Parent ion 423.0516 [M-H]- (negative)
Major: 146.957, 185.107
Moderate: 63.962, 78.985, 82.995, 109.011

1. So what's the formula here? C18H20N2O4S3
2. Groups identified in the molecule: sulfone; secondary amine; benzene ring; indole; thiophene
3. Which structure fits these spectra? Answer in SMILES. O=S1(=O)CC(NCCc2c[nH]c3ccccc23)C(S(=O)(=O)c2cccs2)C1
4. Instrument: Orbitrap ID-X
5. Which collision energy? NCE 30
